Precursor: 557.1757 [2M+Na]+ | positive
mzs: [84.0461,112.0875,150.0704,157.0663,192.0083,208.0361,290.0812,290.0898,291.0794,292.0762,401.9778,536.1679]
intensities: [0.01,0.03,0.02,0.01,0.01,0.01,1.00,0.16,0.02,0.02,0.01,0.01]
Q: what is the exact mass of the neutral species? 267.0929. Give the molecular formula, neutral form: C13H17NO3S. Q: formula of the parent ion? C26H34N2NaO6S2+. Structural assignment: COc1ccc(S(=O)(=O)N2CC=C(C)CC2)cc1. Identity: 1-(4-methoxybenzenesulfonyl)-4-methyl-1,2,3,6-tetrahydropyridine. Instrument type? Bruker timsTOF Pro 2. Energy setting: 20/40/60 eV combined. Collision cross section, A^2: 240.8.
